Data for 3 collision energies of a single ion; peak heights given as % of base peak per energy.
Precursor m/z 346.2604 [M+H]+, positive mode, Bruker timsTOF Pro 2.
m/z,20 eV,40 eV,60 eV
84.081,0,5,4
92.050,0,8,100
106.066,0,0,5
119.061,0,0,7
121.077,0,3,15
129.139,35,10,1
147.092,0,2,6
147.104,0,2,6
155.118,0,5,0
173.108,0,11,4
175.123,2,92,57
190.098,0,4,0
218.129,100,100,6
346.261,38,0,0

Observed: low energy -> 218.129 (C12H16N3O+) base peak; high energy -> 92.050 (C6H6N+) base peak.
1. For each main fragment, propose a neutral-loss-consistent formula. 218.129 C12H16N3O+; 175.123 C11H15N2+; 173.108 C11H13N2+; 129.139 C7H17N2+; 121.077 C7H9N2+; 92.050 C6H6N+
2. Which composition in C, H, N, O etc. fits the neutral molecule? C19H31N5O
3. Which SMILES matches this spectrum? CN(C)CC1CCN(C(=O)NC2CCN(Cc3ccncc3)CC2)C1
4. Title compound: 3-[(dimethylamino)methyl]-N-{1-[(pyridin-4-yl)methyl]piperidin-4-yl}pyrrolidine-1-carboxamide
